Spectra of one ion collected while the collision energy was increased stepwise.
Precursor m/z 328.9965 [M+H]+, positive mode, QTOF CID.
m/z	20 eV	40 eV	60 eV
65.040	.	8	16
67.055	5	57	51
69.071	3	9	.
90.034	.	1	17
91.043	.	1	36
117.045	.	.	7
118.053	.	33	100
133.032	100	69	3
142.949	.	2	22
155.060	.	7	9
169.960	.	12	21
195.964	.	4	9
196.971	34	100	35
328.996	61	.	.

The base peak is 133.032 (C5H9O2S+) when the collision energy is low and 118.053 (C7H6N2+) when it is high.
Composition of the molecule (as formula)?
C12H13BrN2O2S
Give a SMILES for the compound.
N#Cc1cc(Br)ccc1NC1CCCS(=O)(=O)C1
